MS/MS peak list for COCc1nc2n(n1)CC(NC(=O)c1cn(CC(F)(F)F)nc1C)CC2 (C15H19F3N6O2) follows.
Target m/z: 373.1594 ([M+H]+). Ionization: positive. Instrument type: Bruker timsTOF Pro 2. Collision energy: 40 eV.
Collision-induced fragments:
134.072 <1.00>
191.043 <0.40> C7H6F3N2O+
258.084 <0.02>
272.101 <0.02>
